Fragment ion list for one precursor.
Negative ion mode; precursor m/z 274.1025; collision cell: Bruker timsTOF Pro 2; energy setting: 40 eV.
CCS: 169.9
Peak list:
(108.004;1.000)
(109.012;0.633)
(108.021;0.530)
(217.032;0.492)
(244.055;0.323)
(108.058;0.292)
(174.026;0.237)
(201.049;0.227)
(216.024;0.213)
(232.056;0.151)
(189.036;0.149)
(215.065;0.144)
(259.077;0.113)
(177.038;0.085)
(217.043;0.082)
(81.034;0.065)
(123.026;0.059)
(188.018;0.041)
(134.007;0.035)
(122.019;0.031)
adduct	[M-H]-
formula	C14H17N3OS
smiles	CSc1ccc(C(=O)Nc2ccnn2C(C)C)cc1
